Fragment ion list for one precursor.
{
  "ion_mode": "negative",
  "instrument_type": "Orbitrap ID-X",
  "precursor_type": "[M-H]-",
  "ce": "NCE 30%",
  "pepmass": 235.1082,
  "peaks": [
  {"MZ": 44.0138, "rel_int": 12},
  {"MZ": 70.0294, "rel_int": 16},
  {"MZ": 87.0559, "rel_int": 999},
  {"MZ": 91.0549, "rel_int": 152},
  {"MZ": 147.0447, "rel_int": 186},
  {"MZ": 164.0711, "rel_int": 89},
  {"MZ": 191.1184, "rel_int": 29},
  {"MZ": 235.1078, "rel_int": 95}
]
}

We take [M-H]-, so the intact neutral weighs 235.1082 + 1.0073 = 236.1155 Da.
Candidates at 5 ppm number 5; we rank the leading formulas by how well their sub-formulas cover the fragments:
C12H16N2O3 -2.6 ppm, 100%
C6H17N6O2P +1.8 ppm, 88%
C7H17ClN6O +1.0 ppm, 69%
C10H18F2N2S -1.7 ppm, 10%
Given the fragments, C12H16N2O3 is the most plausible formula (-2.6 ppm; RDBE 6).
So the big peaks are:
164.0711 C9H10NO2-, loss of C3H5NO
147.0447 C9H7O2-, loss of C3H8N2O
91.0549 C7H7-, loss of C5H8N2O3
87.0559 C3H7N2O-, loss of C9H8O2
Thus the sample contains Ala-phe (C12H16N2O3), drawn as C(C)(N)C(=O)NC(Cc1ccccc1)C(=O)O.
What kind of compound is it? Carboxylic acids and derivatives / Amino acids, peptides, and analogues
